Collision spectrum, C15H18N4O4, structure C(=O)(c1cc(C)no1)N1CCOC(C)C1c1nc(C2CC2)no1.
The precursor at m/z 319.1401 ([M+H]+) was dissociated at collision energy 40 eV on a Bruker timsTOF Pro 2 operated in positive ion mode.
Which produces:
110.024 / 100 | 82.029 / 25 | 209.093 / 13 | 126.056 / 12 | 84.044 / 7
100.076 / 4 | 82.065 / 3 | 181.097 / 3 | 98.061 / 3 | 167.083 / 2
149.071 / 2
